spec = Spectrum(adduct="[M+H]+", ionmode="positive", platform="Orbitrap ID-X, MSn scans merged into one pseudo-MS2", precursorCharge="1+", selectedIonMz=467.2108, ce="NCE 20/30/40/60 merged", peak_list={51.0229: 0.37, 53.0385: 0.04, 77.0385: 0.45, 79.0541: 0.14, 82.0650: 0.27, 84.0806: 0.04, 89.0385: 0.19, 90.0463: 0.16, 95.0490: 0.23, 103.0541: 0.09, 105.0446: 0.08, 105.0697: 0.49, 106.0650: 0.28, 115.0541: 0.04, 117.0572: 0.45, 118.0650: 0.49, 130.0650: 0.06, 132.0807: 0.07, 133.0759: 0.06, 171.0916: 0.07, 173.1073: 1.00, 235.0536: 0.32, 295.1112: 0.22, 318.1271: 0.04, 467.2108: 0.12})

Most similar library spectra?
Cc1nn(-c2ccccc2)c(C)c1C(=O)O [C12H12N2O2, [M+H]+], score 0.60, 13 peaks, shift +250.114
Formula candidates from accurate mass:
C25H30N4O3S (-0.7 ppm), C16H32FN8O3PS (-1.0 ppm), C20H30F4N4O2S (+2.1 ppm); 113 CHNOPSFCl formulas within 5 ppm
What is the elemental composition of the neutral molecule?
C25H30N4O3S
Formula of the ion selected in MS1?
C25H31N4O3S+
For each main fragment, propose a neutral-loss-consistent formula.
235.0536 C11H11N2O2S+; 173.1073 C11H13N2+; 118.0650 C8H8N+; 106.0650 C7H8N+; 105.0697 C8H9+; 82.0650 C5H8N+; 77.0385 C6H5+; 51.0229 C4H3+
What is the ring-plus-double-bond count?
13
Annotated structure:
N(CCc1ccccc1)C(=O)C1CCN(S(=O)(=O)c2c(C)nn(-c3ccccc3)c2C)CC1
